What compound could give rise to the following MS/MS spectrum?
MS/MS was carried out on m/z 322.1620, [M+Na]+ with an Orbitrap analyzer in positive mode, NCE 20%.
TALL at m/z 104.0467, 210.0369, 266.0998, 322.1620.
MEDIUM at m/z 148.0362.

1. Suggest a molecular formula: C15H25NO5
2. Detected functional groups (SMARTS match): ester, alcohol, carbamate
3. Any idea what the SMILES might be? CC(C)(C)OC(=O)NC1(C(=O)OC(C)(C)C)C=CC(O)C1
